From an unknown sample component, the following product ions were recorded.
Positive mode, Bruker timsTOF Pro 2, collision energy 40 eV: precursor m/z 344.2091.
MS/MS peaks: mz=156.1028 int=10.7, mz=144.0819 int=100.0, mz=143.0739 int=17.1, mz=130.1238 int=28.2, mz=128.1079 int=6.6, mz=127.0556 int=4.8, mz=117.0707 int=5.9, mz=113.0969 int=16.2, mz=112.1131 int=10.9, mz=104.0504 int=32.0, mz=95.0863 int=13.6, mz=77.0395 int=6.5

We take [M+H]+, so the intact neutral weighs 344.2091 - 1.0073 = 343.2018 Da.
The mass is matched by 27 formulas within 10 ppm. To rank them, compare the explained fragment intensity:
C18H25N5O2 +2.9 ppm, 100%
C9H27FN9O2P +2.6 ppm, 76%
C23H25N3 -8.8 ppm, 76%
C13H23F2N9 -7.6 ppm, 74%
m/z 130.1238 is explained by C18H25N5O2 as C7H16NO+; no subformula of C23H25N3 matches it.
The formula C18H25N5O2 best accounts for the observed fragments, at +2.9 ppm and RDBE 9.
Fragment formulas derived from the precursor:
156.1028 C8H14NO2+, loss of C10H12N4
130.1238 C7H16NO+, loss of C11H10N4O
128.1079 C7H14NO+, loss of C11H12N4O
113.0969 C7H13O+, loss of C11H13N5O
112.1131 C7H14N+, loss of C11H12N4O2
104.0504 C7H6N+, loss of C11H20N4O2
95.0863 C7H11+, loss of C11H15N5O2
77.0395 C6H5+, loss of C12H21N5O2; phenyl
Fragmentation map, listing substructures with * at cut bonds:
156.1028 *C(=O)N1CCCC1(CC)CO
130.1238 *N1CCCC1(CC)CO
128.1079 *N1CCCC1(CC)CO
113.0969 *CCCC(*)(CC)CO
Confirmed: CCC1(CO)CCCN1C(=O)NC(C)c1cn(-c2ccccc2)nn1 (C18H25N5O2).
